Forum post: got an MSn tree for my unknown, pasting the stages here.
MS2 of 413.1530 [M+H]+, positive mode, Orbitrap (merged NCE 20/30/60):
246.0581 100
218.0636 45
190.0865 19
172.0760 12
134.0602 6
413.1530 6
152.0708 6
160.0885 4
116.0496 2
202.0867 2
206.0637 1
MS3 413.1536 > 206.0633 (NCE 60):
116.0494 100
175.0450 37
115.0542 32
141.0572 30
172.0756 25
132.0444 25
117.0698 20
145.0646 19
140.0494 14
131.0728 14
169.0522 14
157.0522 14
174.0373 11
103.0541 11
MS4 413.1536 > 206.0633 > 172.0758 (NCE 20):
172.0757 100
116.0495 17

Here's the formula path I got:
C22H25N2O4S+ -(C11H13NO3)-> C11H12NOS+ -(H2S)-> C11H10NO+
Assigned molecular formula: C22H24N2O4S. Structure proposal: COc1ccc2c(C)cc(SCC(=O)c3[nH]c(C)c(C(=O)OCC)c3C)nc2c1.
